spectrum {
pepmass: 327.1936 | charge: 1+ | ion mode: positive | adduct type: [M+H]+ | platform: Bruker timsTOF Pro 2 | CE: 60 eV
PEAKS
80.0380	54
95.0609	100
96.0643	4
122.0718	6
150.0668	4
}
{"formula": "C17H22N6O", "smiles": "c1nc(N(C)C)cnc1C(=O)N1CCN(Cc2ccncc2)CC1"}
